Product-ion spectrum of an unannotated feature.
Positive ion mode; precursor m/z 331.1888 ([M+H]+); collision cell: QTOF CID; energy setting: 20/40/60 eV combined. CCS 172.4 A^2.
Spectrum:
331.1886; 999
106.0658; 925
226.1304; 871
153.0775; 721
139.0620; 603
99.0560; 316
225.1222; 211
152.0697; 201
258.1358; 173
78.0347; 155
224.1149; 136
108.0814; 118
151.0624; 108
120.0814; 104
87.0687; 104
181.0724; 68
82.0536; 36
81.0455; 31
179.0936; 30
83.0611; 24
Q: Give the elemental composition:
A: C16H22N6O2
Q: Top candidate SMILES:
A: CC(c1ccccn1)N1CCn2c(nn(CC(=O)N(C)C)c2=O)C1
Q: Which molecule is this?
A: N,N-dimethyl-2-{3-oxo-7-[1-(pyridin-2-yl)ethyl]-2H,3H,5H,6H,7H,8H-[1,2,4]triazolo[4,3-a]pyrazin-2-yl}acetamide
